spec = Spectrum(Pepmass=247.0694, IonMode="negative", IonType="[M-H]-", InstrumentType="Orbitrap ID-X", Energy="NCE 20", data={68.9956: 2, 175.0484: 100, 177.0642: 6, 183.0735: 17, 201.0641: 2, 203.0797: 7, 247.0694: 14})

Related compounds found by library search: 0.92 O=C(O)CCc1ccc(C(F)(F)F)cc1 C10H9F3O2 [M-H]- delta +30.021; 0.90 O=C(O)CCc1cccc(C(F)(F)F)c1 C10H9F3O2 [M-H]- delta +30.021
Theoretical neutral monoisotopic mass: 248.0773
Which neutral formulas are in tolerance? C8H16N4OS2 (+0.5 ppm), C8H8N8O2 (-1.4 ppm), C13H10F2N2O (+2.2 ppm), C10H11F3N2O2 (-2.4 ppm), C11H15F2O2P (-4.4 ppm); 9 CHNOPSFCl formulas within 5 ppm
Molecular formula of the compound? C10H11F3N2O2
What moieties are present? carboxylic acid; pyrazole; trifluoromethyl
SMILES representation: CC(C(=O)O)n1nc(C(F)(F)F)cc1C1CC1
